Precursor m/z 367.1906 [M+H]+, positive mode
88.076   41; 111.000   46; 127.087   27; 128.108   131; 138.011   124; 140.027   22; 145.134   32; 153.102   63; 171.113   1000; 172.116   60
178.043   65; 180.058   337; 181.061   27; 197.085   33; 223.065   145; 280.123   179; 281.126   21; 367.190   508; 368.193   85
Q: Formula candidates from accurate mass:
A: C15H28ClFN4O3 (-0.2 ppm), C20H27FO5 (-2.5 ppm), C18H27ClN4O2 (+2.9 ppm), C17H35O2PS2 (+4.7 ppm), C12H26N6O7 (-8.1 ppm); 58 CHNOPSFCl formulas within 10 ppm
Q: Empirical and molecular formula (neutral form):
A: C18H27ClN4O2
Q: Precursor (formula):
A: C18H28ClN4O2+
Q: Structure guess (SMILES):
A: CC(CNC(=O)NC1CCN(c2ccc(Cl)cc2)C1)N1CCOCC1
Q: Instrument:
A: Bruker timsTOF Pro 2
Q: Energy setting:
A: stepped 20/40/60 eV
Q: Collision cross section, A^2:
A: 190.5
